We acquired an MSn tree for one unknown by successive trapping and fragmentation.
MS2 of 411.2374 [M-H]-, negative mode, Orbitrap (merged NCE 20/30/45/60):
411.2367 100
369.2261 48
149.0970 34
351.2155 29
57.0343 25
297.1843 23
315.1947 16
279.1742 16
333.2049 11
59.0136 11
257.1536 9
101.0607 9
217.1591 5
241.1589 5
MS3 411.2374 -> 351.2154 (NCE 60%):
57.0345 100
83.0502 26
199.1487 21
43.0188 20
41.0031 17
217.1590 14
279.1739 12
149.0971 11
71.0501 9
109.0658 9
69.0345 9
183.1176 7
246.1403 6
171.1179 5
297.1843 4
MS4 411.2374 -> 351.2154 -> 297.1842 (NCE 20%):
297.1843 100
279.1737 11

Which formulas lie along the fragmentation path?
C22H35O7- -(C2H4O2)-> C20H31O5- -(H6O3)-> C20H25O2-
Neutral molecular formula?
C22H36O7
Which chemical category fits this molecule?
Diterpenoids
Structure, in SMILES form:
CC(=O)OC1C2CCC3C(C)(O)C4CC(O)C(C)(C)C4(O)C(O)CC13CC2(C)O
Compound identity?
Grayanotoxin i
Occurrence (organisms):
Eubotryoides grayana, Rhododendron luteum, Rhododendron decorum, Pieris japonica and others
